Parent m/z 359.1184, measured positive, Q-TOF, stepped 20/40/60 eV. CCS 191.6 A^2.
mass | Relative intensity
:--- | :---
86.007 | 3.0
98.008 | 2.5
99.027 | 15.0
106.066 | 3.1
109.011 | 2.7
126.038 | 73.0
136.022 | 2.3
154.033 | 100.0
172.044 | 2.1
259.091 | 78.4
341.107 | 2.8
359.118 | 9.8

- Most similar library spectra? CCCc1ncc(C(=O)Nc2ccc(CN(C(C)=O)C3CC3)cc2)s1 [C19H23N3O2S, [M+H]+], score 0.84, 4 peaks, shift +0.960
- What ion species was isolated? [M+H]+
- Top-ranked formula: C17H18N4O3S
- Assign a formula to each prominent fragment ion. 259.091 C14H15N2OS+; 154.033 C7H8NOS+; 126.038 C6H8NS+
- Which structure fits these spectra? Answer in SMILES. CC(C)c1scnc1C(=O)Nc1ccc(CN2C(=O)CNC2=O)cc1
